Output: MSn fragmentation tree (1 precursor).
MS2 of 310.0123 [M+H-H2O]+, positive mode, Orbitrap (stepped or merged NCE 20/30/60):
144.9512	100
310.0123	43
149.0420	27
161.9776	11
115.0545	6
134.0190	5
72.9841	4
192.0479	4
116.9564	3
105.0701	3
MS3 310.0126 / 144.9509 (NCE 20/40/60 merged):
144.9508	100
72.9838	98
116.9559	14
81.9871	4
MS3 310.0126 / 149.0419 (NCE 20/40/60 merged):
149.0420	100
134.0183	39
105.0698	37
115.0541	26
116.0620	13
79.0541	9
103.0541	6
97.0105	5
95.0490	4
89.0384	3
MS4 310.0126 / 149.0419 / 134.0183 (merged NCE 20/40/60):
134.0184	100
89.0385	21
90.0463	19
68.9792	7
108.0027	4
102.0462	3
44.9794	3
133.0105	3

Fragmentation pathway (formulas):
C14H13ClNOS2+, minus C9H11NS gives C5H2ClOS+
C14H13ClNOS2+, minus C5H4ClNOS gives C9H9S+, minus CH3 gives C8H6S+
MolecularFormula: C14H14ClNO2S2. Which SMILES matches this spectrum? s1c(Cl)ccc1C(=O)NCC1(O)CCCc2sccc21.
